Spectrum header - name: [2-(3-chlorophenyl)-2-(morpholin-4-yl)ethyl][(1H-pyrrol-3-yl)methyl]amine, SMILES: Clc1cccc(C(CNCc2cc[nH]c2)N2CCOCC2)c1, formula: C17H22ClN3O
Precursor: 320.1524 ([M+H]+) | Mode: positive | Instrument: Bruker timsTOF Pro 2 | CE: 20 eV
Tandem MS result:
<peakList>
  <peak MZ="80.051" abundance="243"/>
  <peak MZ="88.077" abundance="77"/>
  <peak MZ="154.042" abundance="67"/>
  <peak MZ="204.058" abundance="256"/>
  <peak MZ="224.084" abundance="300"/>
  <peak MZ="233.085" abundance="125"/>
  <peak MZ="241.111" abundance="1000"/>
  <peak MZ="320.153" abundance="46"/>
</peakList>
